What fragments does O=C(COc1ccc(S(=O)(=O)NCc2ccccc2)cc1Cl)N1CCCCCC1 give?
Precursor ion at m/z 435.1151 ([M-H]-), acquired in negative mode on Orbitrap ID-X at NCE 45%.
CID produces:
large at m/z 64.9700 / 168.0127.
medium at m/z 126.9957 / 141.9828 / 189.9500 / 231.0463.
small at m/z 44.9980 / 63.9622 / 230.0386 / 295.0083.
